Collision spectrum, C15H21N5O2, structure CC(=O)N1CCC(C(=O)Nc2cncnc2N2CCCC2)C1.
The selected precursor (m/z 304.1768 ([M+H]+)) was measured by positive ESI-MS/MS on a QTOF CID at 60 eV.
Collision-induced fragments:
mz,intensity
70.0667,11
81.0449,8
95.0485,10
96.0567,7
98.0608,39
109.0636,13
121.0516,24
121.0764,12
122.0363,9
123.0673,59
134.0724,7
135.0555,7
135.0674,23
136.0506,11
137.0464,15
149.0459,57
164.0832,8
165.1143,100
177.1140,8
191.0934,35
CCS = 170.5
